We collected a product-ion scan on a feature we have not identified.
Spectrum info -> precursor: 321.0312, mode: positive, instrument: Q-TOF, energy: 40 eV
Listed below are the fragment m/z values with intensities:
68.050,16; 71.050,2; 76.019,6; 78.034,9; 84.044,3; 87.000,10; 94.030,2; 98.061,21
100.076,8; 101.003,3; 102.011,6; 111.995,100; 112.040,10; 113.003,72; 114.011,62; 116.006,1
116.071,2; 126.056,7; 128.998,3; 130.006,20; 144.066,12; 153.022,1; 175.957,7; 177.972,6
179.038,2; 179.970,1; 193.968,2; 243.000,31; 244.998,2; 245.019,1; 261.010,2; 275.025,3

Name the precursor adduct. [M+H]+. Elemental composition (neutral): C11H13ClN2O5S. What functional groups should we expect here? carboxylic acid, methoxy, sulfonamide, pyridine, pyrrolidine, aryl chloride. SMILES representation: COC1CC(C(=O)O)N(S(=O)(=O)c2cncc(Cl)c2)C1. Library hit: (2S,4R)-1-[(5-chloropyridin-3-yl)sulfonyl]-4-methoxypyrrolidine-2-carboxylic acid.
